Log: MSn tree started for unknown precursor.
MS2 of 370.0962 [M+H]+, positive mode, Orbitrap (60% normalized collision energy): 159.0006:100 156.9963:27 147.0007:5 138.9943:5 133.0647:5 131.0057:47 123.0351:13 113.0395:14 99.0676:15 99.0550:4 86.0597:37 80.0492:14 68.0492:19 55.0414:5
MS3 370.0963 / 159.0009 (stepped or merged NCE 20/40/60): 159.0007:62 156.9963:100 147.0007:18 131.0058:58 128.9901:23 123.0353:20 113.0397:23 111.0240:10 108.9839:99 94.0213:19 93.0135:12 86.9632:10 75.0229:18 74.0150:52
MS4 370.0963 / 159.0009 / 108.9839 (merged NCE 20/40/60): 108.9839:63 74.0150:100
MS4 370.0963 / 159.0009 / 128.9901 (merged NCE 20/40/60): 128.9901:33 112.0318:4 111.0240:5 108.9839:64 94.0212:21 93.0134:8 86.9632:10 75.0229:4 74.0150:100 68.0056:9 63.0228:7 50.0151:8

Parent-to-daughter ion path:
C16H18ClFN3O4+, minus C9H13N3O3 gives C7H5ClFO+, minus CH3FO gives C6H2Cl+
C16H18ClFN3O4+, minus C9H13N3O3 gives C7H5ClFO+, minus CH2O gives C6H3ClF+
Formula: C16H17ClFN3O4. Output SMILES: CCc1nnc(C2CC(O)CN2C(=O)COc2ccc(F)c(Cl)c2)o1.
